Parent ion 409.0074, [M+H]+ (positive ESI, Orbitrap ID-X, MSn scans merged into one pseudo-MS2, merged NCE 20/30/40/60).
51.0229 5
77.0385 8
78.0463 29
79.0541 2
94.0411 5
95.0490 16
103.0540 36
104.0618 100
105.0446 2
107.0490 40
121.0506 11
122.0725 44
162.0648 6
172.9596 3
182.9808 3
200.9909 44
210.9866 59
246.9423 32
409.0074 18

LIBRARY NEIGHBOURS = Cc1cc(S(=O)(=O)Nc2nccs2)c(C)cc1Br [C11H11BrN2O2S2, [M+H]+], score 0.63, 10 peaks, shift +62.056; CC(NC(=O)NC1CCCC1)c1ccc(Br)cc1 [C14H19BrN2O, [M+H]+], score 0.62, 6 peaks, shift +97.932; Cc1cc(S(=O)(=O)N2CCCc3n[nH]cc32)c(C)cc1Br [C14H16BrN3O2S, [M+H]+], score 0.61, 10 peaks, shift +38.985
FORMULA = C14H13BrN6O2S
PRECURSOR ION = C14H14BrN6O2S+
FRAGMENTS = 246.9423 C8H8BrO2S+; 162.0648 C6H6N6+; 104.0618 C8H8+; 103.0540 C8H7+; 77.0385 C6H5+
GROUPS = sulfonamide, benzene ring, pyrimidine, aryl bromide
SMILES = n1(-c2ncccn2)ncnc1NS(=O)(=O)c1ccc(Br)c(CC)c1
